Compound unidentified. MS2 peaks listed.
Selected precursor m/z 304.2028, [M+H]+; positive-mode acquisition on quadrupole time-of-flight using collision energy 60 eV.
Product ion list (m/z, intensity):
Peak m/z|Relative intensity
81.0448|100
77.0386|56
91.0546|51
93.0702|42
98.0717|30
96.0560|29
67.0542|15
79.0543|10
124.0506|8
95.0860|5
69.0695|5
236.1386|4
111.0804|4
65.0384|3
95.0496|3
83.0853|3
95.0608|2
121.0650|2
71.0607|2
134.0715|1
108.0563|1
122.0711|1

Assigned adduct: [M+H]+. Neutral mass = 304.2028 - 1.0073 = 303.1955 Da.
Mass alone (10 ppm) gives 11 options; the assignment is C17H25N3O2, error +2.8 ppm, RDBE 7.
Annotated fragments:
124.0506 C5H6N3O+, loss of C12H20O
98.0717 C4H8N3+, loss of C13H18O2
96.0560 C4H6N3+, loss of C13H20O2
93.0702 C7H9+, loss of C10H17N3O2
91.0546 C7H7+, loss of C10H19N3O2
81.0448 C4H5N2+, loss of C13H21NO2
79.0543 C6H7+, loss of C11H19N3O2
77.0386 C6H5+, loss of C11H21N3O2
67.0542 C5H7+, loss of C12H19N3O2
Annotation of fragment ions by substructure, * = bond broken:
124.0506 *C(=O)Nc1cnn(*)c1C
98.0717 *Nc1cnn(*)c1C
96.0560 *Nc1cnn(*)c1C
81.0448 *c1cnn(*)c1C
All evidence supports C17H25N3O2 with the connectivity Cc1c(NC(=O)CC2CC3CCC2O3)cnn1C1CCCC1.
